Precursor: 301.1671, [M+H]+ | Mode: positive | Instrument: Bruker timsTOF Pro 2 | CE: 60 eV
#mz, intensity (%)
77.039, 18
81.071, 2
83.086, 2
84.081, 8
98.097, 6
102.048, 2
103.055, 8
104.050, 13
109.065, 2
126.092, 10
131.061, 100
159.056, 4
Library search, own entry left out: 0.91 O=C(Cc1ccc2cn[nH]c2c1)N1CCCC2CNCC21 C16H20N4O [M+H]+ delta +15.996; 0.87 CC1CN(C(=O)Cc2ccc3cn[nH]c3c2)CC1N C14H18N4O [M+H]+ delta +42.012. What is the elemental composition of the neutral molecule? C16H20N4O2. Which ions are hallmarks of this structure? 84.081 = tetrahydropyridinium (piperidine type), 77.039 = phenyl. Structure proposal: c1n[nH]c2cc(CC(=O)NC3CCC(=O)NC3(C)C)ccc12.
